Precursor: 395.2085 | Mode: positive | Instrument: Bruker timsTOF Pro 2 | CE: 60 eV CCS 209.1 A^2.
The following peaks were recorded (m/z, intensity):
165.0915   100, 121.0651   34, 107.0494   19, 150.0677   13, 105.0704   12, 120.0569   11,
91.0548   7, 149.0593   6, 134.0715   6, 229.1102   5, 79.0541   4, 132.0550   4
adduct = [M+H]+
candidate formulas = C22H26N4O3 (+1.9 ppm), C20H23FN8 (-4.4 ppm), C18H32ClFN2O4 (-5.7 ppm); 72 CHNOPSFCl formulas within 10 ppm
formula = C22H26N4O3
fragments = 165.0915 C10H13O2+, 121.0651 C8H9O+, 107.0494 C7H7O+, 105.0704 C8H9+, 91.0548 C7H7+
groups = methoxy; benzene ring; pyridine; pyrimidine
smiles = COc1cc(C)c(CN(C)c2ccc(-c3nc(C)c(C)c(=O)[nH]3)cn2)cc1OC
